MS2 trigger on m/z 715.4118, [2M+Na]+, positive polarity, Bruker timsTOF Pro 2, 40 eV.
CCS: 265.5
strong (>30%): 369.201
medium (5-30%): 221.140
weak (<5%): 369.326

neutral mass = 346.2117
formula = C17H26N6O2
smiles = C(C)(C)(C)c1nc(CN2CC(OC)CC2c2nc(C3CC3)n[nH]2)no1
